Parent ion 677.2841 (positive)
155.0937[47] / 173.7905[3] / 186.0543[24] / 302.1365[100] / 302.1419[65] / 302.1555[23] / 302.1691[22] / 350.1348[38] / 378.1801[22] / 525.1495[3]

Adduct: [2M+Na]+
Formula: C19H21NO4
Groups: lactam, alcohol, benzene ring
Smiles: Cc1ccccc1OCC(O)COc1ccc2c(c1)CCC(=O)N2
Instrument: Bruker timsTOF Pro 2
Collision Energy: 60 eV
Ccs: 257.7
